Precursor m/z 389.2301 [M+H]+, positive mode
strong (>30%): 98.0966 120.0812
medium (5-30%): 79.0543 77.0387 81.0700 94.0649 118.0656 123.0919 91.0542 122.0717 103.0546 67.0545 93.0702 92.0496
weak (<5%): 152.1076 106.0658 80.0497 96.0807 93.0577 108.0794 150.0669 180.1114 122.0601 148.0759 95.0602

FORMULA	C19H28N6O3
FRAGMENTS	120.0812 C8H10N+; 98.0966 C6H12N+; 81.0700 C6H9+; 79.0543 C6H7+; 77.0387 C6H5+
RDBE	9
SMILES	COCCn1nnc2c1CC(c1nc(C3(NC(C)=O)CCCCC3)no1)CC2
INSTRUMENT	Bruker timsTOF Pro 2
COLLISION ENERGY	60 eV
CCS	188.9
